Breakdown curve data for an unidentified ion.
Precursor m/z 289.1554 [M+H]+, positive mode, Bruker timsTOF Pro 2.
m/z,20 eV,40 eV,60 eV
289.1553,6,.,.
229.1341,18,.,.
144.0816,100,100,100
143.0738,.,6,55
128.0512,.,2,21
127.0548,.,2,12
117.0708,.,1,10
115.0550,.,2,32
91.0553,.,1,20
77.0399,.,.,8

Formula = C16H20N2O3
Smiles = COC(=O)C(C)(C)NC(=O)Cn1cc(C)c2ccccc21
